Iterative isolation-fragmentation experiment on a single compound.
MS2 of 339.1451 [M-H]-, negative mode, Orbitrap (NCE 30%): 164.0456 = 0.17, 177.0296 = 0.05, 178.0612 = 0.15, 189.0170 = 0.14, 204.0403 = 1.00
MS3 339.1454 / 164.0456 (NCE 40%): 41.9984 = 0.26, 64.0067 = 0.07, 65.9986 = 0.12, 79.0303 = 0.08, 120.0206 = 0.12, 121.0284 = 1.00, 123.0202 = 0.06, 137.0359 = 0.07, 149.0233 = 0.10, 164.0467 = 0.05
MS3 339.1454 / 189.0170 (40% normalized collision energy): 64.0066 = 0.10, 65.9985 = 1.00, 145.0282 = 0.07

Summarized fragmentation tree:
C18H19N4O3-, minus C11H13NO gives C7H6N3O2-
C18H19N4O3-, minus C10H16N gives C8H3N3O3-
What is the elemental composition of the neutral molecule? C18H20N4O3. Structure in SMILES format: c1(C)nc2onc(C)c2c(=O)n1CC(=O)Nc1c(C)cc(C)cc1C. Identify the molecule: 2-{3,6-DIMETHYL-4-OXO-4H,5H-[1,2]OXAZOLO[5,4-D]PYRIMIDIN-5-YL}-N-(2,4,6-TRIMETHYLPHENYL)ACETAMIDE.
